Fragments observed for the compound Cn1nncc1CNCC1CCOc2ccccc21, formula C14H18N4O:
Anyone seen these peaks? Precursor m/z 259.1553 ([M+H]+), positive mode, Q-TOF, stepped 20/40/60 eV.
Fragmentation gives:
{"mz_array": [84.0566, 91.0549, 107.0496, 117.0705, 145.0655, 147.0811, 176.1079, 259.1563],
 "intensity_array": [100, 36, 13, 15, 20, 55, 31, 63]}
